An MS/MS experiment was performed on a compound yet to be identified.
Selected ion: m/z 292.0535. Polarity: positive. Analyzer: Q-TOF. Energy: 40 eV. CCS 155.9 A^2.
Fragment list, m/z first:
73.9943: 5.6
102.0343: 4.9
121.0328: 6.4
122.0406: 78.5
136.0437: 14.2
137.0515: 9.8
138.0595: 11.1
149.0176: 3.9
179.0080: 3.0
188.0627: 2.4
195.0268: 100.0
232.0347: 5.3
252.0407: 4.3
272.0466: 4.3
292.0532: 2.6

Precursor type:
[M+H]+
Losses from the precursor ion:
FH (hydrogen fluoride) to 272.0466
Predicted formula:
C11H9F4N3S
Structure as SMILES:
CC(Sc1nnc(-c2ccccc2F)[nH]1)C(F)(F)F
Structure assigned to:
3-(2-fluorophenyl)-5-[(1,1,1-trifluoropropan-2-yl)sulfanyl]-4H-1,2,4-triazole
